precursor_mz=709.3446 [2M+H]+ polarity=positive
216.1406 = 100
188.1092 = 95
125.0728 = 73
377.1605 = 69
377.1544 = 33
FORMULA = C19H22N4O3
FRAGMENTS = 125.0728 C6H9N2O+
SMILES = COc1ncccc1NC(=O)NC(CN1CCCC1=O)c1ccccc1
INSTRUMENT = Bruker timsTOF Pro 2
COLLISION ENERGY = 60 eV
CCS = 252.0
